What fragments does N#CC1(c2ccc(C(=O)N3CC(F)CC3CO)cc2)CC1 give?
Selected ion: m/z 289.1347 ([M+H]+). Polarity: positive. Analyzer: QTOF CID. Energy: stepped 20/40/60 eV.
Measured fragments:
170.061 [100]
115.055 [47] [C6H8FO+]
102.072 [19] [C5H9FN+]
142.066 [18] [C10H8N+]
141.058 [16]
289.135 [14] [C16H18FN2O2+]
116.053 [13] [C5H7FNO+]
140.051 [9]
89.039 [4] [C4H6FO+]
114.047 [3] [C9H6+]
271.125 [2] [C16H16FN2O+]
80.050 [2]
